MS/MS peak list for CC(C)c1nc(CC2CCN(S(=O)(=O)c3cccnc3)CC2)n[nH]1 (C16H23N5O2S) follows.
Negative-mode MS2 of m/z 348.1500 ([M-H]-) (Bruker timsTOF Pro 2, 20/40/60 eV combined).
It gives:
strong (>30%): 348.148 157.008
medium (5-30%): 93.045 178.135 302.148
weak (<5%): 163.113
Collision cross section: 203.4
